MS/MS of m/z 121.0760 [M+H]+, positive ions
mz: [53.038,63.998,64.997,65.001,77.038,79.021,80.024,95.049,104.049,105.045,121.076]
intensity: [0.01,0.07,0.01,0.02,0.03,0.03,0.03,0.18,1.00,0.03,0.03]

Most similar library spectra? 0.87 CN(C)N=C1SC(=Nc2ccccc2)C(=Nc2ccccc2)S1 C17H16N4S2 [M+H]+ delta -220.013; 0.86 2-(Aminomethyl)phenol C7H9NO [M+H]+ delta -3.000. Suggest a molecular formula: C7H8N2. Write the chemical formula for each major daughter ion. 104.049 C7H6N+. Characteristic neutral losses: H3N (ammonia) to 104.049. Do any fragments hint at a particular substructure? 77.038 = phenyl. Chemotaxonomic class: Benzenoids > Benzene and substituted derivatives. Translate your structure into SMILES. N=C(N)c1ccccc1. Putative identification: benzamidine. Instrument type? Orbitrap ID-X. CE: NCE 45.
